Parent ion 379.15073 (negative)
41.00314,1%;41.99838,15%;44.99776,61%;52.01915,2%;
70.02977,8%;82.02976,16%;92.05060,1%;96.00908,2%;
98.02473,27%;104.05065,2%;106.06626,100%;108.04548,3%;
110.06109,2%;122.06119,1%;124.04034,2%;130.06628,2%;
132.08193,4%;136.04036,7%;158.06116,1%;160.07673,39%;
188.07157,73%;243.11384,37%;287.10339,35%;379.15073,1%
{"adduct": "[M+HCOO]-", "formula": "C17H22N2O5", "fragments": "243.11384 C14H15N2O2-, 188.07157 C11H10NO2-, 160.07673 C10H10NO-, 106.06626 C7H8N-, 44.99776 CHO2-", "diagnostic_ions": "41.99838 = cyanate", "smiles": "CCOC(=O)CCC(=O)NCC1CN(c2ccc(C)cc2)C(=O)O1", "instrument": "Orbitrap ID-X, MSn scans merged into one pseudo-MS2", "collision_energy": "NCE 15/20/40/60 merged"}
